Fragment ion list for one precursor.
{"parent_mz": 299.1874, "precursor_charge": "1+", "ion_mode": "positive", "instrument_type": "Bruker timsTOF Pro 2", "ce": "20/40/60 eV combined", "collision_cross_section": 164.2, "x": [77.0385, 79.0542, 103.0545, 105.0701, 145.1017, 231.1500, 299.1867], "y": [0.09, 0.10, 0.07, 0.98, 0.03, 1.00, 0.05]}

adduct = [M+H]+
formula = C17H22N4O
groups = urea; benzene ring; imidazole
smiles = Cc1cccc(CN(C(=O)NCCn2ccnc2)C2CC2)c1
